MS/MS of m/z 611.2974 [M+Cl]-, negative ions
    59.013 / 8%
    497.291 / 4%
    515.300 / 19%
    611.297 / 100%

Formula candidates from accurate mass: C22H50Cl2N8O5 (-0.2 ppm), C19H46FN10O7P (+1.3 ppm), C24H48F3N4O6P (+2.8 ppm), C32H48O9 (-3.2 ppm); 141 CHNOPSFCl formulas within 5 ppm
Give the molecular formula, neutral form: C32H48O9
Unsaturation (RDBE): 9
Where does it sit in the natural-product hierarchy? Terpenoids > Steroids > Cardenolides
Structure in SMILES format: COC1CC(OC2CCC3(C)C(CCC4C3CCC3(C)C(C5=CC(=O)OC5)C(OC(C)=O)CC43O)C2)OC(C)C1O
Compound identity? Oleandrin
Typical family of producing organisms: Apocynaceae
Which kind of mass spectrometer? Orbitrap ID-X
Energy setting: NCE 15
